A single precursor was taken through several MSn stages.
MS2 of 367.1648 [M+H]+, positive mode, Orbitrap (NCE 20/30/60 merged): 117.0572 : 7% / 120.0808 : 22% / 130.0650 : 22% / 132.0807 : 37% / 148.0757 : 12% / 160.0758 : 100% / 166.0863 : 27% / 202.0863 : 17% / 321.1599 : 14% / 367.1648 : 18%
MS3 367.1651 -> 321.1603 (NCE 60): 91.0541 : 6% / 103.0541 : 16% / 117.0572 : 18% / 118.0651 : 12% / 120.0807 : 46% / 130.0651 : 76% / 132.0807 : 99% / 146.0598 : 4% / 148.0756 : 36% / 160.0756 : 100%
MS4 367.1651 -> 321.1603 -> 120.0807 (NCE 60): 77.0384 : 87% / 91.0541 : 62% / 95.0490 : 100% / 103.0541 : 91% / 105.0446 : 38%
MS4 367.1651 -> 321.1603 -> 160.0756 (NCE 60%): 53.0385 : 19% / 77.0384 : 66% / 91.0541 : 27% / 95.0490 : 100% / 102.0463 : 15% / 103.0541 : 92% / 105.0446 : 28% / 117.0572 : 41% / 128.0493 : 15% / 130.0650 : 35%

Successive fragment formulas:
C21H23N2O4+ -(CH2O2)-> C20H21N2O2+ -(C12H11NO2)-> C8H10N+
C21H23N2O4+ -(CH2O2)-> C20H21N2O2+ -(C10H11NO)-> C10H10NO+
Question: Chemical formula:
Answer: C21H22N2O4
Question: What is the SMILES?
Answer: COc1cccc2ccn(CCC(=O)NC(Cc3ccccc3)C(=O)O)c12
Question: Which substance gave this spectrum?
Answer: EiM08-13459
